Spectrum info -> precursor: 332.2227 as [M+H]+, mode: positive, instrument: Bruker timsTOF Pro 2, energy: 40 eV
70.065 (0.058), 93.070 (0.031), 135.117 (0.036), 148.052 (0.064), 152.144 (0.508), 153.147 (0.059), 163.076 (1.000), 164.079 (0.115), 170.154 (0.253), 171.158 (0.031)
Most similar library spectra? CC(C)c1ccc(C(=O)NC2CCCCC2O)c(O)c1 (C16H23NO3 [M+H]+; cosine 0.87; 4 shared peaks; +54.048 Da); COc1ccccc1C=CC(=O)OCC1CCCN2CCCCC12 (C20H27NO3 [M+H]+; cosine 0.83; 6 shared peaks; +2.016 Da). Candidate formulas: C17H30FNO4 (-1.4 ppm), C20H29NO3 (+2.1 ppm), C15H30ClN5O (+4.6 ppm), C15H29F4NO2 (+6.0 ppm), C13H26FN7O2 (+6.7 ppm); 13 CHNOPSFCl formulas within 10 ppm. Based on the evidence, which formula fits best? C20H29NO3. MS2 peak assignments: 170.154 C10H20NO+, 163.076 C10H11O2+, 152.144 C10H18N+, 148.052 C9H8O2+, 135.117 C10H15+, 93.070 C7H9+, 70.065 C4H8N+. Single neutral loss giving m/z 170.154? C10H10O2. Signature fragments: 70.065 = pyrrolinium (proline/pyrrolidine immonium). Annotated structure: CC(C)c1ccc(C(=O)N2CCCC2C2CCCCC2O)c(O)c1.
